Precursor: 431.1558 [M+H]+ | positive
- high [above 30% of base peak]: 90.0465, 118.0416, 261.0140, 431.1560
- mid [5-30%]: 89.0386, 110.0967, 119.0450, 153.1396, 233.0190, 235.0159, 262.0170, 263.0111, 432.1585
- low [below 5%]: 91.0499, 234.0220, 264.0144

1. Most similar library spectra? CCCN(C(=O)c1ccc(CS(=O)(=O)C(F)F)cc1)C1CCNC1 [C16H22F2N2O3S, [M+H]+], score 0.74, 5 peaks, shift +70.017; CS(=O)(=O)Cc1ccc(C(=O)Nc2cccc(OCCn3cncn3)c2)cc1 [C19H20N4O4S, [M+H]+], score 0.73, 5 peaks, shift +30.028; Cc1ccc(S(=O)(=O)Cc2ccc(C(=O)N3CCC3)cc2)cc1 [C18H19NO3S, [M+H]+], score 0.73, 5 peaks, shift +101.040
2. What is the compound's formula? C23H27ClN2O2S
3. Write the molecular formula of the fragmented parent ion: C23H28ClN2O2S+
4. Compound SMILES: CCCNC(=O)C1CCN(C(=O)c2ccc(CSc3ccc(Cl)cc3)cc2)CC1
5. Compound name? 1-(4-{[(4-chlorophenyl)sulfanyl]methyl}benzoyl)-N-propylpiperidine-4-carboxamide
6. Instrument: Bruker timsTOF Pro 2
7. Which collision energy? 20/40/60 eV combined
8. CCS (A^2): 205.7
